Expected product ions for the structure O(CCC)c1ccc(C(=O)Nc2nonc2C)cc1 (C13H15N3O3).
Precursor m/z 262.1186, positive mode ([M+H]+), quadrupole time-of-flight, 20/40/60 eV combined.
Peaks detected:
93.034 : 205; 121.029 : 953; 163.076 : 999
Ion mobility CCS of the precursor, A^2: 161.2
